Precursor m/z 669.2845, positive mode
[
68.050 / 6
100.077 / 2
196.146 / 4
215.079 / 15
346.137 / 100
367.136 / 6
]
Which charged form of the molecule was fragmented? [2M+Na]+. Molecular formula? C15H21N3O5. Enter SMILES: Cc1nc(C(C)(C)C)[nH]c(=O)c1C(=O)N1CCOC(C(=O)O)C1. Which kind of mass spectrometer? Bruker timsTOF Pro 2. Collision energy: stepped 20/40/60 eV. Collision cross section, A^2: 257.5.
